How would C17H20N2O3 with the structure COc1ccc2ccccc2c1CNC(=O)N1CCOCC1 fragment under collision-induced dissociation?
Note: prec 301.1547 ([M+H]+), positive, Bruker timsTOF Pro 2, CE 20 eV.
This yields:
114.056;100 [C5H8NO2+]  171.081;64 [C12H11O+]  143.083;34 [C6H11N2O2+]
